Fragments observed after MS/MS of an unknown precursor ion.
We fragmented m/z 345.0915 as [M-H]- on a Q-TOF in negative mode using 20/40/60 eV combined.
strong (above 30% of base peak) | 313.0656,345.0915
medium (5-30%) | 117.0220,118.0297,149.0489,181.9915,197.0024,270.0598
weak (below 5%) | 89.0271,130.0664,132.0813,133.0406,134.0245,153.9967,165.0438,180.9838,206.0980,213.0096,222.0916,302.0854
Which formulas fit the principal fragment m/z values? 313.0656 C16H13N2O3S-, 270.0598 C15H12NO2S-, 117.0220 C7H3NO-. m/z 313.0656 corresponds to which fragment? C16H13N2O3S-. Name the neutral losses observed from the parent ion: CH4O (methanol) to 313.0656. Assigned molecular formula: C17H18N2O4S. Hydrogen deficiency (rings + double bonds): 10. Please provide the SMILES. COC(=O)Nc1ccc(S(=O)(=O)NCC2Cc3ccccc32)cc1.
